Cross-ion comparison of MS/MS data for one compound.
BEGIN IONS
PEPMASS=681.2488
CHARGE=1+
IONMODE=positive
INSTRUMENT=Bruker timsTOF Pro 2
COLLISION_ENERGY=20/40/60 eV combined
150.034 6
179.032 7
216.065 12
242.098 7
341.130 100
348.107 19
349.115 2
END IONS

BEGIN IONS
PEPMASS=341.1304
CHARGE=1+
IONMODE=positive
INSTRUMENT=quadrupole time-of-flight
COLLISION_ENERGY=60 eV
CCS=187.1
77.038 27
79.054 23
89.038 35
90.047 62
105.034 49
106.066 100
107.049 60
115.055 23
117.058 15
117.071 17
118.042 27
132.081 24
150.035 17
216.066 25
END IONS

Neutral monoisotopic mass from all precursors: 340.1208 from 681.2488 as [2M+H]+; 340.1231 from 341.1304 as [M+H]+.
Molecular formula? C19H17FN2O3
Peak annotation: from the [M+H]+ precursor, 107.049 C7H7O+; 106.066 C7H8N+; 105.034 C7H5O+; 90.047 C7H6+; 89.038 C7H5+
Canonical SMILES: Cc1cc(F)ccc1NC(=O)c1ccc(CN2C(=O)CCC2=O)cc1
Structure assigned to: 4-[(2,5-dioxopyrrolidin-1-yl)methyl]-N-(4-fluoro-2-methylphenyl)benzamide
